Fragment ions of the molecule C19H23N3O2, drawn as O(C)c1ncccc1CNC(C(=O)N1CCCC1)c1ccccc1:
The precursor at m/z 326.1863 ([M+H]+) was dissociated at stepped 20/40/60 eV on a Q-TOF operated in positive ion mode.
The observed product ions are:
S (30-100%): 92.0498 / 122.0605 / 227.1184 / 326.1864
M (5-30%): 94.0654 / 160.1126
W (0-5%): 65.0391 / 78.0342 / 91.0547
CCS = 176.6
